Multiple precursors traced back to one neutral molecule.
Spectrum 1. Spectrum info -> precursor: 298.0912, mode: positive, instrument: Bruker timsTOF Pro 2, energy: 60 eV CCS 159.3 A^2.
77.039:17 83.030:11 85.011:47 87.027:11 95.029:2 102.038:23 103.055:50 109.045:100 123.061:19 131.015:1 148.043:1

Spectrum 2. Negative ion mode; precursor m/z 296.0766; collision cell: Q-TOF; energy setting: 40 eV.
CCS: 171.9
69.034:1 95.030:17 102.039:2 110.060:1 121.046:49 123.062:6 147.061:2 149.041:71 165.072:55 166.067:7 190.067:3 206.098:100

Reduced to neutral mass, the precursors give 297.0839 from 298.0912 as [M+H]+, 297.0839 from 296.0766 as [M-H]-.
So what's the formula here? C14H16FNO3S. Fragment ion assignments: from the [M+H]+ precursor, 123.061 C8H8F+; 109.045 C7H6F+; 103.055 C8H7+; 102.038 C4H8NS+; 87.027 C4H7S+. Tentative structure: O=C(CCc1ccc(F)cc1)NC1(C(=O)O)CCSC1.
